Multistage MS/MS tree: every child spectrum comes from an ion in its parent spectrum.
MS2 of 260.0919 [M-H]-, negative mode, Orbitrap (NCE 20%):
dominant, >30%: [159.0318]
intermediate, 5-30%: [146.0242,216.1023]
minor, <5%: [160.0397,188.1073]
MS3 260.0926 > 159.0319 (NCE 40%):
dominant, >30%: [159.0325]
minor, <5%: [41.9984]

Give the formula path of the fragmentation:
C14H14NO4- -(C5H9O2)-> C9H5NO2-
Chemical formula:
C14H15NO4
Tentative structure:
CCCCC(C(=O)O)N1C(=O)c2ccccc2C1=O
